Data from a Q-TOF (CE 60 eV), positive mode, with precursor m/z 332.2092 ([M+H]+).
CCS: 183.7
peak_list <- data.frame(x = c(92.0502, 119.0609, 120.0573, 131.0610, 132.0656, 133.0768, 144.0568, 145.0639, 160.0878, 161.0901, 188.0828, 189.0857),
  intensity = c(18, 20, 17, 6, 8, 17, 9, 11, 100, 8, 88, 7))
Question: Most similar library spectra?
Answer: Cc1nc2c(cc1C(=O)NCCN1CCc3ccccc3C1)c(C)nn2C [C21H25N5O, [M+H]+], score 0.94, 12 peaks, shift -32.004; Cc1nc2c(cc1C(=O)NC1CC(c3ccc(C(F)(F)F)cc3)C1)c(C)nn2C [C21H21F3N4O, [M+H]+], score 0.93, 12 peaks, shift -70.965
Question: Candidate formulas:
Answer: C14H26FN5O3 (-0.1 ppm), C17H25N5O2 (+3.3 ppm), C17H33NOS2 (+4.7 ppm), C12H23F2N9 (-7.6 ppm); 16 CHNOPSFCl formulas within 10 ppm
Question: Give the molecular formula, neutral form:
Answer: C17H25N5O2
Question: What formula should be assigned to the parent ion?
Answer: C17H26N5O2+
Question: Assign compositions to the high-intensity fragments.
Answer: 188.0828 C10H10N3O+, 160.0878 C9H10N3+, 144.0568 C8H6N3+, 131.0610 C8H7N2+, 92.0502 C6H6N+
Question: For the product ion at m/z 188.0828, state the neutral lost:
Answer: C7H16N2O
Question: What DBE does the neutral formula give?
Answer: 8
Question: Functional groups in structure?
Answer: amide, tertiary amine, pyridine, morpholine, pyrazole
Question: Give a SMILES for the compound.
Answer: Cc1nc2c(cc1C(=O)NCC(C)N1CCOCC1)c(C)nn2C
